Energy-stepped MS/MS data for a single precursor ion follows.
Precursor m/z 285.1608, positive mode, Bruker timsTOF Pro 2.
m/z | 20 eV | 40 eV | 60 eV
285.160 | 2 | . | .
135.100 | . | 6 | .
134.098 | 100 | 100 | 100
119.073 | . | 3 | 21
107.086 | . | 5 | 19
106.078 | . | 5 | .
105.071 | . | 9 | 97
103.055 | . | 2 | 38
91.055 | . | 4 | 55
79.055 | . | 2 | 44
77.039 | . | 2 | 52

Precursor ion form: [M+H]+
Write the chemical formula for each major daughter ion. 134.098 C9H12N+, 119.073 C8H9N+, 107.086 C8H11+, 105.071 C8H9+, 103.055 C8H7+, 91.055 C7H7+, 79.055 C6H7+, 77.039 C6H5+
Proposed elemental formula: C17H20N2O2
Identify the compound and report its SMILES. COc1ccc(NC(=O)CNc2cc(C)cc(C)c2)cc1
What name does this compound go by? 2-[(3,5-dimethylphenyl)amino]-N-(4-methoxyphenyl)acetamide
